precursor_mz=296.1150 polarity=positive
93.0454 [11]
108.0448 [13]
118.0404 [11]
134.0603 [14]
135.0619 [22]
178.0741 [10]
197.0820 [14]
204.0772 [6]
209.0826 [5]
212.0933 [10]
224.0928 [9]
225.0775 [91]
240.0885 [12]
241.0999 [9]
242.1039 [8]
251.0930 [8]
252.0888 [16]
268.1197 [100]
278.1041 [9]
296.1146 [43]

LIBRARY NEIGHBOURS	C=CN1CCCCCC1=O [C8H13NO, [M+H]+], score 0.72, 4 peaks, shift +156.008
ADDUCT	[M+H]+
NEUTRAL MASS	295.1069
CANDIDATE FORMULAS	C15H13N5O2 (+2.7 ppm), C11H18FNO7 (+3.4 ppm), C11H21NO6S (-4.2 ppm), C7H18ClN9S (-5.8 ppm), C10H19FN3O4P (-6.8 ppm); 29 CHNOPSFCl formulas within 10 ppm
FORMULA	C15H13N5O2
RDBE	12
SMILES	CC1Oc2ccc(Nc3ncnc4[nH]ccc34)cc2NC1=O
INSTRUMENT	Bruker timsTOF Pro 2
COLLISION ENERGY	40 eV
CCS	173.9
